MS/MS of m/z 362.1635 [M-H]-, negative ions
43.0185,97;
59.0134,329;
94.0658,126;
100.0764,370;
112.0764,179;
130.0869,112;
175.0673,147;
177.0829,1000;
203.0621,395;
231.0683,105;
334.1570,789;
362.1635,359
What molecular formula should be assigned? C17H22FN5O3. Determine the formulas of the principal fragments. 112.0764 C6H10NO-; 100.0764 C5H10NO-; 59.0134 C2H3O2-. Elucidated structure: Cc1c(NC(=O)N2CC(C)OC(CO)C2)nnn1Cc1cccc(F)c1. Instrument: Orbitrap ID-X. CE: NCE 20%.
